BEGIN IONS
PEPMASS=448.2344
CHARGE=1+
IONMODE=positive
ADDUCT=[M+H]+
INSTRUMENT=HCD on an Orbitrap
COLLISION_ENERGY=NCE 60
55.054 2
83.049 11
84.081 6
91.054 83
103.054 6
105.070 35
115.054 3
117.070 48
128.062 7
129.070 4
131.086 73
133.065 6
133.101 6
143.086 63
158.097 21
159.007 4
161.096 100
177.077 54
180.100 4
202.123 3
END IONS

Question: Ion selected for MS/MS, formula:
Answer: C25H30N5O3+
Question: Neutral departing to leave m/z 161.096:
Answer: C14H17N5O2
Question: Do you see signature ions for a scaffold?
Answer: 84.081 = tetrahydropyridinium (piperidine type)
Question: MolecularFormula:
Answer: C25H29N5O3
Question: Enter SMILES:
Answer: Cn1cc(-c2cnc(OC3CCN(C(=O)C4(c5ccccc5)CCOCC4)CC3)nc2)cn1
